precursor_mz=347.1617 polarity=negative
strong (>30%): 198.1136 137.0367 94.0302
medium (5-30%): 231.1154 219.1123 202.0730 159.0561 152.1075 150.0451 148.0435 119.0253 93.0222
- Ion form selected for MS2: [M-H]-
- What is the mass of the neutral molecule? 348.1685
- Formulas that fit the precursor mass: C17H30FO2PS (+0.5 ppm), C18H24N2O5 (+1.3 ppm), C21H29ClS (+3.2 ppm), C16H29O6P (-3.4 ppm); 55 CHNOPSFCl formulas within 10 ppm
- Predicted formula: C18H24N2O5
- MS2 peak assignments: 198.1136 C10H16NO3-; 137.0367 C6H5N2O2-; 94.0302 C5H4NO-
- Molecule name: (2R,5S)-5-[1-(3-ethoxypyridine-2-carbonyl)piperidin-4-yl]oxolane-2-carboxylic acid
- Inferred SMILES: CCOc1cccnc1C(=O)N1CCC(C2CCC(C(=O)O)O2)CC1
- Instrument: Bruker timsTOF Pro 2
- Collision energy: 60 eV
- CCS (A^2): 181.8
